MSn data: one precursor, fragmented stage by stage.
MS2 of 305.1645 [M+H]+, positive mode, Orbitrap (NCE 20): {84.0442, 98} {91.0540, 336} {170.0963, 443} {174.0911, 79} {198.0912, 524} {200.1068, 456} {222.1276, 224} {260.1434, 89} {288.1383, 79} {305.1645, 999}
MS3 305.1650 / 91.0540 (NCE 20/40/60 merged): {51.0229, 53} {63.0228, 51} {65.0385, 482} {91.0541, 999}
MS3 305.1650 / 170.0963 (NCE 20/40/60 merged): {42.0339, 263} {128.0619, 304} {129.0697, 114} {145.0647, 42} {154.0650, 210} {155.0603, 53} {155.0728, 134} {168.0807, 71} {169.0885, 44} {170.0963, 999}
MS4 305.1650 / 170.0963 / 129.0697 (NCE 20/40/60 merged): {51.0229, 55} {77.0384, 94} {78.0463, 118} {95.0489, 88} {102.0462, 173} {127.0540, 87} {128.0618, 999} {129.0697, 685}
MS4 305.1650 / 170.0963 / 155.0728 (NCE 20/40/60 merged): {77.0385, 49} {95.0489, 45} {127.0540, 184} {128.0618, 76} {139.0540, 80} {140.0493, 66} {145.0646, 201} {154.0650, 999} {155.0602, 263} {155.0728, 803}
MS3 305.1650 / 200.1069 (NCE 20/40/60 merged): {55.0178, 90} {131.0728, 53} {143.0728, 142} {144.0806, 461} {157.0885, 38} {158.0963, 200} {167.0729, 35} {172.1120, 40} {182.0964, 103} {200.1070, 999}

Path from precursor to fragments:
C20H21N2O+, minus C13H14N2O gives C7H7+
C20H21N2O+, minus C8H9NO gives C12H12N+, minus C2H3N gives C10H9+
C20H21N2O+, minus C8H9NO gives C12H12N+, minus CH3 gives C11H9N+
C20H21N2O+, minus C7H7N gives C13H14NO+
1. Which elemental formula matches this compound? C20H20N2O
2. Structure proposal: Cn1cc(C2CCC(=O)N2Cc2ccccc2)c2ccccc21
